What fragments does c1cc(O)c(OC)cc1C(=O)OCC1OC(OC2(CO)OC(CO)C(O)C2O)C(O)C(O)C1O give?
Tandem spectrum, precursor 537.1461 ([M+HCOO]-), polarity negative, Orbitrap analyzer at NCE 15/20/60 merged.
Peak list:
+++ (over 30%): 123.045 / 167.035 / 209.045 / 491.138 | ++ (5 to 30%): 59.014 / 71.014 / 89.024 / 91.019 / 101.024 / 108.022 / 113.025 / 151.004 / 152.012 / 166.027 / 181.051 / 194.022 | + (up to 5%): 85.030 / 87.009 / 269.066 / 296.053
